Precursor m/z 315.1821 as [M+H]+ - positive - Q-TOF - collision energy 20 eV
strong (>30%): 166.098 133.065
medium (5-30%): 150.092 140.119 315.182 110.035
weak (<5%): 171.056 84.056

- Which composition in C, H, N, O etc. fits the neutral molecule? C17H22N4O2
- MS2 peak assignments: 166.098 C8H12N3O+; 150.092 C9H12NO+; 140.119 C7H14N3+; 133.065 C9H9O+; 110.035 C4H4N3O+
- Any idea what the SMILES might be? CCCCn1nccc1NC(=O)NC1c2ccccc2CC1O
